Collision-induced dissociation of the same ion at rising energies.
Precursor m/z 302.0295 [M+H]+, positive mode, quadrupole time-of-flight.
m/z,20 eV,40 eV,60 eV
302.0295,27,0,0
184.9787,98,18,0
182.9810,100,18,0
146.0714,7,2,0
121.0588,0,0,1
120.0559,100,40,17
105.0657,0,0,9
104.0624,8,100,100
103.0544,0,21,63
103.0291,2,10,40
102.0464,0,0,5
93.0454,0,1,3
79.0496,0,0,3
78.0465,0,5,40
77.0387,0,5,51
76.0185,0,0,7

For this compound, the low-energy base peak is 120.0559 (C6H6N3+) and the high-energy base peak is 104.0624 (C8H8+).
fragments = 182.9810 C8H8Br+, 120.0559 C6H6N3+, 104.0624 C8H8+, 103.0544 C8H7+, 103.0291 C6H3N2+, 78.0465 C6H6+, 77.0387 C6H5+
formula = C14H12BrN3
smiles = c1(C(C)Nc2ccc(C#N)cn2)ccccc1Br
name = 6-{[1-(2-bromophenyl)ethyl]amino}pyridine-3-carbonitrile
